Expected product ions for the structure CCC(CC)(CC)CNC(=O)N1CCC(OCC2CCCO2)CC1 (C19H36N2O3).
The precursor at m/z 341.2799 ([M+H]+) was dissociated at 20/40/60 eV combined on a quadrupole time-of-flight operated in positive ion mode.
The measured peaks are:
dominant: 84.0812 [C5H10N+],341.2806 [C19H37N2O3+]
intermediate: 110.0606 [C6H8NO+],186.1498 [C10H20NO2+],212.1294 [C11H18NO3+],239.2128 [C14H27N2O+]
minor: 85.0652 [C5H9O+]
Collision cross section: 183.5
